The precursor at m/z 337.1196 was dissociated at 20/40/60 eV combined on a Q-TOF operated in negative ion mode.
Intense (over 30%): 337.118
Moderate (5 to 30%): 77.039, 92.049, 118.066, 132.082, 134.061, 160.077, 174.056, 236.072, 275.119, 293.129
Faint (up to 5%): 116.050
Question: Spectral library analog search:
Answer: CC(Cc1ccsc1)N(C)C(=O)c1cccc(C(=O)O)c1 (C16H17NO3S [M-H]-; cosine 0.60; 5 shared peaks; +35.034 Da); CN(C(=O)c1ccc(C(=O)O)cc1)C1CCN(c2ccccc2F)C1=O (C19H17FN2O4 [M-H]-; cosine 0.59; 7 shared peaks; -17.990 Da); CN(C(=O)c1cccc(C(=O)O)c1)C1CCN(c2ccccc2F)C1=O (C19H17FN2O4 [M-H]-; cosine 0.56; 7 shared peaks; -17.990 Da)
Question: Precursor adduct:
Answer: [M-H]-
Question: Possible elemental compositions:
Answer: C10H20FN6O4P (+0.3 ppm), C19H18N2O4 (+0.6 ppm), C11H22N4O6S (+2.6 ppm), C16H22N2O4S (-9.3 ppm); 73 CHNOPSFCl formulas within 10 ppm
Question: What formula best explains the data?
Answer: C19H18N2O4
Question: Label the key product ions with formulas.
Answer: 293.129 C18H17N2O2-; 275.119 C18H15N2O-; 174.056 C10H8NO2-; 160.077 C10H10NO-; 134.061 C8H8NO-; 132.082 C9H10N-; 118.066 C8H8N-; 77.039 C6H5-
Question: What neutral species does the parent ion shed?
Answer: CO2 (carbon dioxide) to 293.129
Question: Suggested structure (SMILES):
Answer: c1ccccc1N1CCC(N(C)C(=O)c2cccc(C(=O)O)c2)C1=O
